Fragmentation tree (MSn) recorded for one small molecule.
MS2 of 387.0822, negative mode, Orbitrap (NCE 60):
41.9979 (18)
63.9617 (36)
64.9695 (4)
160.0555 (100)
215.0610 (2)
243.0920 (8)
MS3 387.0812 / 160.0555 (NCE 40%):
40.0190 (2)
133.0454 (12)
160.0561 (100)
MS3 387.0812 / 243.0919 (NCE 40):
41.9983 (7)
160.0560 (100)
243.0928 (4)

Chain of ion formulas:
C19H16FN2O4S-, minus C12H4FN2O2 gives C7H12O2S-
Q: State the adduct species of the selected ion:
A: [M-H]-
Q: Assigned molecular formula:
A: C19H17FN2O4S
Q: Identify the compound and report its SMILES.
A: O=C(c1cc(-c2ccc(F)cc2)c[nH]1)N1CC(S(=O)(=O)Cc2ccco2)C1
